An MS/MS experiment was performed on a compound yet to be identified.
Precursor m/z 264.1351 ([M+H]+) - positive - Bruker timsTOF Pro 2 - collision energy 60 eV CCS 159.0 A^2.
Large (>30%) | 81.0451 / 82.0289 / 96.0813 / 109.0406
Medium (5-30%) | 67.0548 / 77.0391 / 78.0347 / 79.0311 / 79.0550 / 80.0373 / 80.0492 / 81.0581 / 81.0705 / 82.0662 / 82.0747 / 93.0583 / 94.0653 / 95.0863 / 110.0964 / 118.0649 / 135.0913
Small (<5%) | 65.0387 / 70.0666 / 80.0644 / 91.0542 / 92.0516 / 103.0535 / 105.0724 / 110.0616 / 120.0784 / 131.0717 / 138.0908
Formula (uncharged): C13H17N3O3
Give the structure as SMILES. O=C(O)CCC1CCCN(C(=O)c2ccnnc2)C1
